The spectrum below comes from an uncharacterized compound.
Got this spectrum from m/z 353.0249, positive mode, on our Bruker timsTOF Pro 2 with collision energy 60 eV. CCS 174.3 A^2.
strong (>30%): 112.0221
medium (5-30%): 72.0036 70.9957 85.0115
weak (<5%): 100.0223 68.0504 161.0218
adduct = [M+H]+
formula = C12H11F3N2O3S2
smiles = Cc1csc(CNS(=O)(=O)c2cc(C(F)(F)F)ccc2O)n1
